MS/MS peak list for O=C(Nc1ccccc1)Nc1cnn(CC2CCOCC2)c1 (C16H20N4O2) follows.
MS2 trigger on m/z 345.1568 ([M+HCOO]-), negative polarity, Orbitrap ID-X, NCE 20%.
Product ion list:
above 30% of base peak | 92.0500 299.1504
5-30% | 44.9977 108.0197 180.1134 224.1032
below 5% | 206.0925
